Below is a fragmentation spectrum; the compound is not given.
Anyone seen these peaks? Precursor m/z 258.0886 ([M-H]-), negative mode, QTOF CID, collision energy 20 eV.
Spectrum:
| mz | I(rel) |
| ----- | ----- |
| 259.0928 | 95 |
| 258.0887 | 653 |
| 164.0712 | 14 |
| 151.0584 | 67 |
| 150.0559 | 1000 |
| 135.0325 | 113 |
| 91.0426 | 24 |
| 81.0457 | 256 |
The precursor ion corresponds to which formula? C13H12N3O3-. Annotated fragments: 150.0559 C8H8NO2-, 135.0325 C7H5NO2-, 81.0457 C4H5N2-. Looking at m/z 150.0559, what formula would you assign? C8H8NO2-. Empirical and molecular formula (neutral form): C13H13N3O3. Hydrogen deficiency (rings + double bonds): 9. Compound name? methyl 4-(1-methyl-1H-pyrazole-4-amido)benzoate. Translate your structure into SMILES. COC(=O)c1ccc(NC(=O)c2cnn(C)c2)cc1.
